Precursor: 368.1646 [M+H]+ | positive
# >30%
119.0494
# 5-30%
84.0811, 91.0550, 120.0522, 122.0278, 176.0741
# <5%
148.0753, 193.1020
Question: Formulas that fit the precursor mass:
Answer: C17H23ClFN5O (-0.5 ppm), C10H22F5N7S (-1.2 ppm), C17H25N3O4S (+2.0 ppm), C19H26ClNO4 (+6.2 ppm), C13H18F5N7 (+8.0 ppm); 71 CHNOPSFCl formulas within 10 ppm
Question: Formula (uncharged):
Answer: C17H25N3O4S
Question: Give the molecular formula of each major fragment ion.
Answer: 176.0741 C7H14NO2S+, 119.0494 C8H7O+, 91.0550 C7H7+
Question: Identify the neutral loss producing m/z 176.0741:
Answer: C10H12N2O2
Question: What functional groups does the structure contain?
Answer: amide, sulfonamide, benzene ring, piperidine
Question: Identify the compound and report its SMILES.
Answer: CCS(=O)(=O)N1CCC(NC(=O)CNC(=O)c2ccc(C)cc2)CC1
Question: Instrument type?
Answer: Bruker timsTOF Pro 2
Question: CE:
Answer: 40 eV
Question: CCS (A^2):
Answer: 185.8
